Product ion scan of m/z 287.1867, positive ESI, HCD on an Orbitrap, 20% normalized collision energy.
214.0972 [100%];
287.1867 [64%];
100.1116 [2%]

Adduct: [M+H]+
Formula: C16H22N4O
Precursor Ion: C16H23N4O+
Neutral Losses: C4H11N (diethylamine) to 214.0972
Smiles: CCN(CC)CCNC(=O)c1ccc2cc(N)ccc2n1
